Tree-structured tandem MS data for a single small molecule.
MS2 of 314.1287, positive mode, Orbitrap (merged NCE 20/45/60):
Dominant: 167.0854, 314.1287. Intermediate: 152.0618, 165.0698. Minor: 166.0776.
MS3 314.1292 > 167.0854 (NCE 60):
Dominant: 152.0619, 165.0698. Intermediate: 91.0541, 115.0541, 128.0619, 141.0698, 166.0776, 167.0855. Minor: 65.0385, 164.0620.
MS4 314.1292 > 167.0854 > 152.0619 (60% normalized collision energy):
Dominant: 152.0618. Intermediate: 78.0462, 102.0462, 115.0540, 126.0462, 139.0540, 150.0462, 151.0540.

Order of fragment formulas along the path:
C20H16N3O+ -(C7H5N3O)-> C13H11+ -(CH3)-> C12H8+
Adduct: [M+H]+
Formula: C20H15N3O
Smiles: O=C(Cn1nnc2ccccc21)c1ccc(-c2ccccc2)cc1
